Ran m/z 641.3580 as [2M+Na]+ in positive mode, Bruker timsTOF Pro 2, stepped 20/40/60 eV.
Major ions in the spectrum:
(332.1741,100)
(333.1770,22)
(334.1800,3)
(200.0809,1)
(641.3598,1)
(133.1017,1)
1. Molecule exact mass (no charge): 309.1841
2. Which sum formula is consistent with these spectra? C19H23N3O
3. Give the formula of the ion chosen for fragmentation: C38H46N6NaO2+
4. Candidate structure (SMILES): c1c(C)cc(C)c(Cn2nc(CC)c(CC)c(C#N)c2=O)c1C
5. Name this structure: 5,6-diethyl-3-oxo-2-[(2,4,6-trimethylphenyl)methyl]-2,3-dihydropyridazine-4-carbonitrile
